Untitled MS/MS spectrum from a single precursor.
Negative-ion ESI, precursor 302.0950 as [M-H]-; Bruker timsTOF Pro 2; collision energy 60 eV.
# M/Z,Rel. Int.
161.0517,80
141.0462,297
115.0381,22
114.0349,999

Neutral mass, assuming [M-H]-: 302.0950 + 1.0073 = 303.1023 Da.
Mass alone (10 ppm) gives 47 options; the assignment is C15H14FN3O3, error +1.2 ppm, RDBE 10.
Can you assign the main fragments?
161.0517 C9H6FN2-, loss of C6H7NO3
141.0462 C9H5N2-, loss of C6H8FNO3
Candidate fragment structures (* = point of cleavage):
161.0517 *c1ccc(-n2cccn2)c(F)c1
141.0462 *c1ccc(-n2cccn2)c(*)c1
Match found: C15H14FN3O3 / O=C(O)C1CCCN1C(=O)c1ccc(-n2cccn2)c(F)c1
